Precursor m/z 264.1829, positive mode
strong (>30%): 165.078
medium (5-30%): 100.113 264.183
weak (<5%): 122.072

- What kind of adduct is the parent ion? [M+H]+
- Neutral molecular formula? C13H21N5O
- Precursor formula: C13H22N5O+
- Assign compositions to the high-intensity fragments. 165.078 C7H9N4O+; 122.072 C6H8N3+; 100.113 C6H14N+
- Predicted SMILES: CCN(CC1CC1)C(=O)NCc1nnc2n1CCC2
- Instrument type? Bruker timsTOF Pro 2
- Energy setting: 20 eV
